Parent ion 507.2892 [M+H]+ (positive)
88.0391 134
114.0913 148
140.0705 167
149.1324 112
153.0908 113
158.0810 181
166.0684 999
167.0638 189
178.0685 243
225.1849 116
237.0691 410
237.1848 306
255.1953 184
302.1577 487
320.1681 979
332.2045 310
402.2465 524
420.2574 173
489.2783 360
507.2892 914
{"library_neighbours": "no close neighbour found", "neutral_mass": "506.2814", "candidate_formulas": "C27H42N2O5S (+0.9 ppm), C32H39FO4 (-2.6 ppm), C23H41F2N4O4P (-2.8 ppm), C20H45ClFN4O5P (+3.8 ppm), C16H41F2N10O2PS (-4.2 ppm); 96 CHNOPSFCl formulas within 5 ppm", "formula": "C27H42N2O5S", "fragments": "489.2783 C27H41N2O4S+", "smiles": "C1C(C(C)=Cc2csc(C)n2)NC(=O)CC(O)C(C)(C)C(=O)C(C)C(O)C(C)CCCC2(C)OC12", "name": "Ixabepilone", "instrument": "Orbitrap ID-X", "collision_energy": "NCE 20%"}
